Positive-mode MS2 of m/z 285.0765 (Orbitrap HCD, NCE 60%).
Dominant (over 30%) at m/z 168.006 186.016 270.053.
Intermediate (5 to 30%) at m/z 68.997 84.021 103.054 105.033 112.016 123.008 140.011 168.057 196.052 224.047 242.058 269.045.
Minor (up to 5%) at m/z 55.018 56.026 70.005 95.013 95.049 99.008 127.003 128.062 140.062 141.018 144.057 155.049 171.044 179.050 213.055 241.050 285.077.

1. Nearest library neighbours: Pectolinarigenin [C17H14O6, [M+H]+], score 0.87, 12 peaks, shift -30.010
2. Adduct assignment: [M+H]+
3. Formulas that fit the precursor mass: C9H18ClN2O4P (-0.2 ppm), C17H16S2 (-0.4 ppm), C7H14F2N6S2 (+1.0 ppm), C16H12O5 (+2.6 ppm); 20 CHNOPSFCl formulas within 5 ppm
4. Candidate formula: C16H12O5
5. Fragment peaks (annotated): 270.053 C15H10O5+; 269.045 C15H9O5+; 242.058 C14H10O4+; 241.050 C14H9O4+; 224.047 C14H8O3+
6. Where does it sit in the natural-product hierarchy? Shikimates and Phenylpropanoids; Flavonoids
7. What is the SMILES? COc1cc2oc(-c3ccccc3)cc(=O)c2c(O)c1O
8. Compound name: Negletein
9. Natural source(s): Desmos cochinchinensis, Desmos dumosus, Desmos chinensis
